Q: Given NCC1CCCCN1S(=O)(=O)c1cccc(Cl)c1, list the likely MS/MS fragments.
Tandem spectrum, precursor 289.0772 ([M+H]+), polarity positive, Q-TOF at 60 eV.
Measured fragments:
Intense (> 30 %): m/z 111.0005 [C4H3N2S+]
Moderate (5–30 %): m/z 75.0244 [C6H3+],84.0819 [C5H10N+],74.0164 [C6H2+]
Faint (≤ 5 %): m/z 139.0064,82.0663 [C5H8N+],84.9849 [C2HN2S+],96.0817 [C6H10N+]
